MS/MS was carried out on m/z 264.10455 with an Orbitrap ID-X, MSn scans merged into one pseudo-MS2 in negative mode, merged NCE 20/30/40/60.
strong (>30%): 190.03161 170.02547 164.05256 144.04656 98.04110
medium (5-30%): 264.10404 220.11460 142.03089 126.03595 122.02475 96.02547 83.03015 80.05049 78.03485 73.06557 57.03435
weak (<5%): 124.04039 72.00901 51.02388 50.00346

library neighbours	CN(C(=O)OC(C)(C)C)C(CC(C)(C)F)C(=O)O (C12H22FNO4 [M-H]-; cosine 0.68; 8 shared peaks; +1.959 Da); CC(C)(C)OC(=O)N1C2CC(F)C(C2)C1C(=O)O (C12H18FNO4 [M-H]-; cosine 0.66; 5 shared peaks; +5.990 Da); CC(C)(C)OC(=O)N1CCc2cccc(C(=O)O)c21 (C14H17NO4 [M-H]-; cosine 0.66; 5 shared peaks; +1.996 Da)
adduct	[M-H]-
formula	C11H17F2NO4
groups	carboxylic acid; carbamate; piperidine
smiles	CC(C)(C)OC(=O)N1CCC(F)(F)CC1C(=O)O
